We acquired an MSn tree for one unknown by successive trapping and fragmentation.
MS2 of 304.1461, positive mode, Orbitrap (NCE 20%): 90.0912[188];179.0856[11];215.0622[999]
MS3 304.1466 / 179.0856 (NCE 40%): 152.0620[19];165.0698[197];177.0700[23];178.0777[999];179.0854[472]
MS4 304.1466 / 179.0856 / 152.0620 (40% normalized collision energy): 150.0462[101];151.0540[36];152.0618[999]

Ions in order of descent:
C18H23ClNO+, minus C4H12ClNO gives C14H11+, minus C2H3 gives C12H8+
ADDUCT: [M+H]+
FORMULA: C18H22ClNO
CLASS: Diphenylmethanes
NAME: Chlorphenoxamine
SMILES: N(C)(C)CCOC(C)(c1ccccc1)c1ccc(Cl)cc1
